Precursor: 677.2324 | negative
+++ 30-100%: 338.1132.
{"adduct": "[2M-H]-", "formula": "C16H16F3N3O2", "rdbe": "9", "instrument": "Bruker timsTOF Pro 2", "collision_energy": "40 eV", "ccs": "247.3"}
